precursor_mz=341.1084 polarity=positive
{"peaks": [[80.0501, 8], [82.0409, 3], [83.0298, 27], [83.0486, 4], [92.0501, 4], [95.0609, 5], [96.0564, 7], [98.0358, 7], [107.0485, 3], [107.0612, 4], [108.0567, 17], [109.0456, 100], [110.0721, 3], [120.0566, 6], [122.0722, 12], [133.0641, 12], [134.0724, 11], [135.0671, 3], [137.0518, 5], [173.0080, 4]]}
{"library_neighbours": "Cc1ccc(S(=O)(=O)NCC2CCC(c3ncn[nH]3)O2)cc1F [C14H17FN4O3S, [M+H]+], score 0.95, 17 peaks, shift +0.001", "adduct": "[M+H]+", "formula": "C14H17FN4O3S", "fragments": "173.0080 C7H6FO2S+, 109.0456 C7H6F+, 95.0609 C5H7N2+, 83.0486 C5H7O+", "diagnostic_ions": "109.0456 = fluorobenzyl", "groups": "sulfonamide; benzene ring; aryl fluoride", "smiles": "Cc1cccc(S(=O)(=O)NCC2CCC(c3ncn[nH]3)O2)c1F", "name": "2-fluoro-3-methyl-N-{[(2R,5S)-5-(1H-1,2,4-triazol-5-yl)oxolan-2-yl]methyl}benzene-1-sulfonamide", "instrument": "Bruker timsTOF Pro 2", "collision_energy": "60 eV", "ccs": "174.7"}
